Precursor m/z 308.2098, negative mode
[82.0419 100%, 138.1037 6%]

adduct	[M-H]-
candidate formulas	C15H27N5O2 (+1.9 ppm), C14H31NO6 (+6.3 ppm), C12H31N5O2S (-9.0 ppm); 9 CHNOPSFCl formulas within 10 ppm
formula	C15H27N5O2
fragments	138.1037 C7H12N3-; 82.0419 C3H4N3-
smiles	CC(CN1CCOCC1)NC(=O)Nc1ccnn1C(C)(C)C
instrument	Bruker timsTOF Pro 2
collision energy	40 eV
ccs	182.1
